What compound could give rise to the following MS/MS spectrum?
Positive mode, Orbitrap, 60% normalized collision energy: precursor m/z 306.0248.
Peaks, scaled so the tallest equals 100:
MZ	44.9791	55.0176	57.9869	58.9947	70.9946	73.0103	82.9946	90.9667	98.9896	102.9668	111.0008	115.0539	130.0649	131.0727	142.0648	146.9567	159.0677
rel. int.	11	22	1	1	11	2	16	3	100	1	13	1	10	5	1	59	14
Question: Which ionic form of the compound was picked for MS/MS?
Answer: [M+H]+
Question: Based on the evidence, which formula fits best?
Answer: C14H11NO3S2
Question: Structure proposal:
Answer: O=c1cc(C)c2ccccc2n1S(=O)(=O)c1cccs1
